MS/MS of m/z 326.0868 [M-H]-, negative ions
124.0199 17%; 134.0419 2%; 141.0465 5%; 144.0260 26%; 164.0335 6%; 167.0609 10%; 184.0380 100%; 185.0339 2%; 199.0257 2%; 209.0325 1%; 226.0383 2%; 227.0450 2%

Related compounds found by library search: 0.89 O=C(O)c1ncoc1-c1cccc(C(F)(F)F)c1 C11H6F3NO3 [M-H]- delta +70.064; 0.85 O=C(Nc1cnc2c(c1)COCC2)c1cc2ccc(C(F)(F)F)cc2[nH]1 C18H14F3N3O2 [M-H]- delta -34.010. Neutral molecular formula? C13H12F3N5O2. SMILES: NC(=O)CCNC(=O)c1cn(-c2ccccc2C(F)(F)F)nn1. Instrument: Bruker timsTOF Pro 2. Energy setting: 40 eV. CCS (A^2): 171.1.
